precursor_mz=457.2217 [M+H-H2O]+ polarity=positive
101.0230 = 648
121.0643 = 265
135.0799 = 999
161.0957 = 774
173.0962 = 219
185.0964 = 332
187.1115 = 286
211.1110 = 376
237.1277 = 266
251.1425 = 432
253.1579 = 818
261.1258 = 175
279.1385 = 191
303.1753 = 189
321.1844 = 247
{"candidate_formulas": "C20H32F6N4S (-0.4 ppm), C26H34O8 (-0.8 ppm), C19H31FN6O7 (+2.5 ppm); 98 CHNOPSFCl formulas within 5 ppm", "formula": "C26H34O8", "fragments": "253.1579 C18H21O+; 251.1425 C18H19O+; 211.1110 C15H15O+; 187.1115 C13H15O+; 185.0964 C13H13O+; 161.0957 C11H13O+; 135.0799 C9H11O+; 101.0230 C4H5O3+", "rdbe": "10", "class": "Lipids and lipid-like molecules > Steroids and steroid derivatives > Pregnane steroids", "smiles": "C1C(O)C2C(CC(C)C3=CC(=O)C=CC32C)C2CCC(O)(C(=O)COC(=O)CCC(=O)O)C12C", "name": "Methylprednisolone hemisuccinate", "instrument": "Orbitrap ID-X", "collision_energy": "NCE 30"}
